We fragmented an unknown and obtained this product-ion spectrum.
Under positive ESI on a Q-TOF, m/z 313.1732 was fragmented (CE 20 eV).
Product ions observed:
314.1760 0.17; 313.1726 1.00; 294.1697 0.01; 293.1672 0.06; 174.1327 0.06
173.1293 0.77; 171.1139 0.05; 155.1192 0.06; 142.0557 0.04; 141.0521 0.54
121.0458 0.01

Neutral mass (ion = [M+H]+): 313.1732 - 1.0073 = 312.1659 Da.
10 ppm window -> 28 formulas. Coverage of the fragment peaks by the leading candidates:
C11H20N8O3 +0.3 ppm, 80%
C16H22F2N2O2 +3.2 ppm, 86%
C12H29N2O3PS +7.3 ppm, 86%
Candidate C16H22F2N2O2 preferred (+3.2 ppm, RDBE 6); candidates such as C12H29N2O3PS achieve the same coverage only with more heteroatom kinds.
Working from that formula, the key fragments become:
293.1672 C16H22FN2O2+, loss of hydrogen fluoride (FH)
173.1293 C8H17N2O2+, loss of C8H6F2
171.1139 C8H15N2O2+, loss of C8H8F2
155.1192 C8H15N2O+, loss of C8H8F2O
141.0521 C8H7F2+, loss of C8H16N2O2
Interpreted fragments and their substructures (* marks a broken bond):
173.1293 *N1CCN(CCCC(=O)O)CC1
171.1139 *N1CCN(CCCC(=O)O)CC1
155.1192 *C(=O)CCCN1CCN(*)CC1
141.0521 *C(C)c1ccc(F)cc1F
Conclusion: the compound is CC(c1ccc(F)cc1F)N1CCN(CCCC(=O)O)CC1, formula C16H22F2N2O2.
